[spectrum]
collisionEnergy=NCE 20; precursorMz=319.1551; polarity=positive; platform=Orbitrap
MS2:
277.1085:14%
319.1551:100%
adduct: [M+H]+
formula: C19H18N4O
precursor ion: C19H19N4O+
fragments: 277.1085 C16H13N4O+
neutral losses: C3H6 (propene) to 277.1085
smiles: CC(C)n1cnc2cc(CNC(=O)c3ccc(C#N)cc3)ccc21
name: 4-CYANO-N-{[1-(PROPAN-2-YL)-1H-1,3-BENZODIAZOL-5-YL]METHYL}BENZAMIDE
